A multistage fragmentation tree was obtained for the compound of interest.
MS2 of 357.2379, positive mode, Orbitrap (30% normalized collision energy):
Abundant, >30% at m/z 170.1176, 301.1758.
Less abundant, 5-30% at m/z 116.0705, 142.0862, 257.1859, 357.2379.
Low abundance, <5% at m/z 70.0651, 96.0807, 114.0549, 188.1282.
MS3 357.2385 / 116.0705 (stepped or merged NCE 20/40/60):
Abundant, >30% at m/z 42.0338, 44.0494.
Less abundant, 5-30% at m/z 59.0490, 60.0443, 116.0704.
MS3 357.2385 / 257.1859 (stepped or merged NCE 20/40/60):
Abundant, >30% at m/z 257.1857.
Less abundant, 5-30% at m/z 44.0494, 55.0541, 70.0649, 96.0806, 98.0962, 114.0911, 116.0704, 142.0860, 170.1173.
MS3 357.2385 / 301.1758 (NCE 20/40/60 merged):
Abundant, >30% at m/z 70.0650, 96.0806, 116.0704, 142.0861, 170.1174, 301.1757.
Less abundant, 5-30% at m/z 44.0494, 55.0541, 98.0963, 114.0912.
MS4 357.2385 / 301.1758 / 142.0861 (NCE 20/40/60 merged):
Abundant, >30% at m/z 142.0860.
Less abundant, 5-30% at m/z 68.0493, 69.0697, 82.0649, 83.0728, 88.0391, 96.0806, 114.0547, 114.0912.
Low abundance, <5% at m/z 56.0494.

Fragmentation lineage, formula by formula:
C18H33N2O5+, minus C13H23NO3 gives C5H10NO2+
C18H33N2O5+, minus C5H8O2 gives C13H25N2O3+
C18H33N2O5+, minus C4H8 gives C14H25N2O5+, minus C7H13NO3 gives C7H12NO2+
Adduct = [M+H]+
Formula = C18H32N2O5
Smiles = CCOC(=O)CN1CCC(OC2CC(NC(=O)OC(C)(C)C)C2)CC1
